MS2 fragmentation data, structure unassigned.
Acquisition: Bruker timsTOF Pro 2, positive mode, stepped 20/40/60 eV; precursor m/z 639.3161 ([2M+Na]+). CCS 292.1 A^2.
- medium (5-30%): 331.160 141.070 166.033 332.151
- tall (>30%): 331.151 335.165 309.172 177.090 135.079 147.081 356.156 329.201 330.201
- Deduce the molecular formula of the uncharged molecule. C18H20N4O
- Structure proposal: CCc1ccc(NC(=O)c2cnn3ccc(C)nc23)cc1CC
